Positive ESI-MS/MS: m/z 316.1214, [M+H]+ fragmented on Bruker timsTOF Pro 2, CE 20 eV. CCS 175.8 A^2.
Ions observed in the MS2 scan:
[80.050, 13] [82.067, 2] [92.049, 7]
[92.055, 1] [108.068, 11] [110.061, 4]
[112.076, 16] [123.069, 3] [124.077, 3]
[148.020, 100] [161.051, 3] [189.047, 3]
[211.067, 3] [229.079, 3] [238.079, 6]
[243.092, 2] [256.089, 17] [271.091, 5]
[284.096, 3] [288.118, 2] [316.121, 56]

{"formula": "C15H14FN5O2", "smiles": "C(#N)c1cc(C(=O)N2CC(OC)C(c3c[nH]nn3)C2)ccc1F"}
